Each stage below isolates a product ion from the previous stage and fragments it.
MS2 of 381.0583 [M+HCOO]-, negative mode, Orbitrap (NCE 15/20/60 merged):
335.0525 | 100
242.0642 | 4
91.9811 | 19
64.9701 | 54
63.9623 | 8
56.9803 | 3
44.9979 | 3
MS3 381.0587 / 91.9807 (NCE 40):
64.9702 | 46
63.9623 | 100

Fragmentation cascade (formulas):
C16H17N2O5S2-, minus C15H15NO3S gives CH2NO2S-
Formula: C15H16N2O3S2
Smiles: CNS(=O)(=O)c1csc(C(=O)N2CCc3cccc(C)c32)c1
